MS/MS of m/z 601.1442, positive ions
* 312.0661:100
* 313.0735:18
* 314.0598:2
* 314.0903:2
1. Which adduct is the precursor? [2M+Na]+
2. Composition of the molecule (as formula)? C15H15NO3S
3. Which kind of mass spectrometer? Bruker timsTOF Pro 2
4. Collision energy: 60 eV
5. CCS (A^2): 225.7
